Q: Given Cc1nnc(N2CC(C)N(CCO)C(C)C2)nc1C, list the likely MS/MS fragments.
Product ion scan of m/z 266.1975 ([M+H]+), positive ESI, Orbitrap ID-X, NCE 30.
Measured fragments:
84.0807(3)
102.0913(16)
165.1134(100)
205.1448(35)
266.1976(14)
